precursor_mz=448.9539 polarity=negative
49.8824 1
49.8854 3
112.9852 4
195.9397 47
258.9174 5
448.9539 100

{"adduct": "[M-H]-", "formula": "C14H10BrF3N4O3S", "precursor_ion": "C14H9BrF3N4O3S-", "groups": "amide, nitrile, sulfonamide, benzene ring, pyrazole, trifluoromethyl, aryl bromide", "smiles": "N#Cc1cc(Br)cc(S(=O)(=O)NC(=O)Cc2ccn(CC(F)(F)F)n2)c1", "instrument": "Orbitrap ID-X", "collision_energy": "NCE 20"}
